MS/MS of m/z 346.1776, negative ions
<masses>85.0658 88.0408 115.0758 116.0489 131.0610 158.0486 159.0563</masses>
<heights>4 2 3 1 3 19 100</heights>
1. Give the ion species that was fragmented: [M-H]-
2. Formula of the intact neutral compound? C18H25N3O4
3. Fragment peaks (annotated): 159.0563 C9H7N2O-, 158.0486 C9H6N2O-, 85.0658 C5H9O-
4. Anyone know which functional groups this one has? amide, benzene ring, imidazole
5. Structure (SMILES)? CC(OCC1CCCCO1)C(=O)NC(C)c1ccc2[nH]c(=O)[nH]c2c1
6. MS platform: Bruker timsTOF Pro 2
7. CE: 60 eV
8. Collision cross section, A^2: 185.0
